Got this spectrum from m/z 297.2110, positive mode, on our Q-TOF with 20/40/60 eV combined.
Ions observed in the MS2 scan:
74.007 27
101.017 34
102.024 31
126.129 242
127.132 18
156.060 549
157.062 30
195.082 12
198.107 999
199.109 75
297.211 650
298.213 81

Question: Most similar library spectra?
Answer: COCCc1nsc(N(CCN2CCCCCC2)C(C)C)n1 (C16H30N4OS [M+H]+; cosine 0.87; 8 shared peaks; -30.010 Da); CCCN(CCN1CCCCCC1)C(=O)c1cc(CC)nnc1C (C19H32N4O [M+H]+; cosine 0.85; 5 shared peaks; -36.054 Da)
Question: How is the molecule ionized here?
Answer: [M+H]+
Question: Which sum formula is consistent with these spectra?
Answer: C15H28N4S
Question: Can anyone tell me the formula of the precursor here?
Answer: C15H29N4S+
Question: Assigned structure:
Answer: CCc1nsc(N(CCN2CCCCCC2)C(C)C)n1
